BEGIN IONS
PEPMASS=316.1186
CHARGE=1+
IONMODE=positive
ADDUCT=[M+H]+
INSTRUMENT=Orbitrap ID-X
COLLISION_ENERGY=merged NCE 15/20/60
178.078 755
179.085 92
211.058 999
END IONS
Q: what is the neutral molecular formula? C18H21NS2
Give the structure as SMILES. CN(C)CCSC1c2ccccc2CSc2ccccc21
